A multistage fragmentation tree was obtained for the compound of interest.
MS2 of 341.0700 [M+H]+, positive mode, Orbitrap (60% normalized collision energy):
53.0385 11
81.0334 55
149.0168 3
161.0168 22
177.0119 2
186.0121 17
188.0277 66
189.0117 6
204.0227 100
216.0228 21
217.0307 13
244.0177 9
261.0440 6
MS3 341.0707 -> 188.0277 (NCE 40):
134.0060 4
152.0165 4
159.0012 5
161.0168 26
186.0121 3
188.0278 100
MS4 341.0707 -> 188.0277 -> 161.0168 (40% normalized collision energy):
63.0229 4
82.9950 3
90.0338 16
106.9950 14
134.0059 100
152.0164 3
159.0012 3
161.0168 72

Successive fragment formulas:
C16H13N4O3S+ -(C7H7NO3)-> C9H6N3S+ -(CHN)-> C8H5N2S+
Give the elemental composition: C16H12N4O3S. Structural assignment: O=C(Cn1cnc2c(sc3ncccc32)c1=O)NCc1ccco1.
